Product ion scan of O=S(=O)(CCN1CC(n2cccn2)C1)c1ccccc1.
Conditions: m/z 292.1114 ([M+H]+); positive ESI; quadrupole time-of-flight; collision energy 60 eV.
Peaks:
(150.104, 0.037)
(125.006, 0.023)
(122.071, 0.023)
(107.061, 0.510)
(97.077, 0.039)
(97.011, 0.044)
(95.061, 0.138)
(93.045, 0.039)
(91.055, 0.046)
(82.066, 0.295)
(81.046, 0.149)
(80.050, 0.250)
(77.039, 1.000)
(69.045, 0.055)
(68.050, 0.151)
(67.042, 0.043)
CCS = 168.2
